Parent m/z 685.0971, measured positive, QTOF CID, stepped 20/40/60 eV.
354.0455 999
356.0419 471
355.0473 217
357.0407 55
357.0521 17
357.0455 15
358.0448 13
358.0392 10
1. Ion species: [2M+Na]+
2. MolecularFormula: C16H14ClN3OS
